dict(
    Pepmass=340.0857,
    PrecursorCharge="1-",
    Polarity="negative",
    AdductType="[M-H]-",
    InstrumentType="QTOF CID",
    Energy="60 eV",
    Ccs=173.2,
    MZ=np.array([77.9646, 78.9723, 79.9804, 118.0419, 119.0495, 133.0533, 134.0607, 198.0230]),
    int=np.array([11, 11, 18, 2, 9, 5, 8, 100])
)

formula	C15H19NO6S
name	4-[(2,3-dihydro-1-benzofuran-5-sulfonamido)methyl]oxane-4-carboxylic acid
smiles	O=C(O)C1(CNS(=O)(=O)c2ccc3c(c2)CCO3)CCOCC1
